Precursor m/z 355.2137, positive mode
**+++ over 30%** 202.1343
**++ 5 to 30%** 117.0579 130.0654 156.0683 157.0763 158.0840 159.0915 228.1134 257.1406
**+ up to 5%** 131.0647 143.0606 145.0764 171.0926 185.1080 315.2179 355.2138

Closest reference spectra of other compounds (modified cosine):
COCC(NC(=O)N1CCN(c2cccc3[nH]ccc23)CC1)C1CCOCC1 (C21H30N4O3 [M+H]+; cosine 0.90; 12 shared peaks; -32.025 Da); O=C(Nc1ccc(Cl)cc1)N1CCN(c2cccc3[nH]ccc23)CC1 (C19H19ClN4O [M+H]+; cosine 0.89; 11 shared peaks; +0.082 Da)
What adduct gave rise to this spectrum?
[M+H]+
Determine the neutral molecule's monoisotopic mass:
354.2056
Possible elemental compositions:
C20H26N4O2 (+2.4 ppm), C15H27ClN8 (+4.8 ppm), C17H30N4O2S (-7.1 ppm); 38 CHNOPSFCl formulas within 10 ppm
MolecularFormula:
C20H26N4O2
Product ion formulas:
257.1406 C14H17N4O+; 228.1134 C13H14N3O+; 202.1343 C12H16N3+; 159.0915 C10H11N2+; 158.0840 C10H10N2+; 157.0763 C10H9N2+; 130.0654 C9H8N+; 117.0579 C8H7N+
Annotated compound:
rac-N-{[(2R,3R)-2-ethenyloxolan-3-yl]methyl}-4-(1H-indol-4-yl)piperazine-1-carboxamide
Structure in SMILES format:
C=CC1OCCC1CNC(=O)N1CCN(c2cccc3[nH]ccc23)CC1
MS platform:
Bruker timsTOF Pro 2
Energy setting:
20/40/60 eV combined
Collision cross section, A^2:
181.1
